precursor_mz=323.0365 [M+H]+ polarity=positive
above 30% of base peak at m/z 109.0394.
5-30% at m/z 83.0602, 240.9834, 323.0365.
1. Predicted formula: C13H11ClN4O2S
2. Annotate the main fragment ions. 240.9834 C9H6ClN2O2S+, 109.0394 C5H5N2O+, 83.0602 C4H7N2+
3. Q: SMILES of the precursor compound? COc1ccc(Cl)c2sc(NC(=O)c3ccnn3C)nc12
4. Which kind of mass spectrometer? Orbitrap ID-X
5. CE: NCE 30
